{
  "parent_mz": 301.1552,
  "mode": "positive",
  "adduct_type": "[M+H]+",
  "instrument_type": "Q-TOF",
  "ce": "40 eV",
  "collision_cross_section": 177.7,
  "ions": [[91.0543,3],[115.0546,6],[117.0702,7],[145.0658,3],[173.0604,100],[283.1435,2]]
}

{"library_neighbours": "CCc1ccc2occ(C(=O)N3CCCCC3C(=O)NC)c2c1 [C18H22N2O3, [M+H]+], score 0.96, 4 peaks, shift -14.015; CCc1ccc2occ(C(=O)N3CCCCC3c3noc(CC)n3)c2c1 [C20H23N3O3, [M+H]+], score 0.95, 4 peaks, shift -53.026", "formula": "C17H20N2O3", "fragments": "173.0604 C11H9O2+; 145.0658 C10H9O+; 117.0702 C9H9+; 115.0546 C9H7+", "smiles": "Cc1cc2occ(C(=O)NCC3CCCC(=O)N3)c2cc1C"}
